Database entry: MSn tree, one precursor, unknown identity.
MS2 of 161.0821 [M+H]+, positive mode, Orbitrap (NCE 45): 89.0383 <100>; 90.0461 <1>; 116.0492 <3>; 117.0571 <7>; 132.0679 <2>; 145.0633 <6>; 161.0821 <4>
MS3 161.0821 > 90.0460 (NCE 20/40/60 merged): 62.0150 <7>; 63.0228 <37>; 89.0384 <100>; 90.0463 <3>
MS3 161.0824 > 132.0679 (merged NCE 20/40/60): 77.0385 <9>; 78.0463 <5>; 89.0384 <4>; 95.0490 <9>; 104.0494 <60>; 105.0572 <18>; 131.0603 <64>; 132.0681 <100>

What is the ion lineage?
C8H9N4+ -(HN2)-> C8H8N2+
FORMULA: C8H8N4
SMILES: NNc1nncc2ccccc12
NAME: hydralazine
